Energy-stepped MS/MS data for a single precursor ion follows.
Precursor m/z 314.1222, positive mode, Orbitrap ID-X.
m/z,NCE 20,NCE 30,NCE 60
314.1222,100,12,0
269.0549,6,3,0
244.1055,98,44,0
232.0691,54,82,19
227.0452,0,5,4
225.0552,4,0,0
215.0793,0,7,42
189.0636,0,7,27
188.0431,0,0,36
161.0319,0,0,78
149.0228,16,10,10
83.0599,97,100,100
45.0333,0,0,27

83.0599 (C4H7N2+) becomes the base peak at high energy, while 314.1222 (C13H15F3N5O+) holds that role at low energy.
Determine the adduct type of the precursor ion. [M+H]+
Provide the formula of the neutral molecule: C13H14F3N5O
Structure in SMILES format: Cc1nc(C(=O)NCCn2ccnc2C)cc(C(F)(F)F)n1
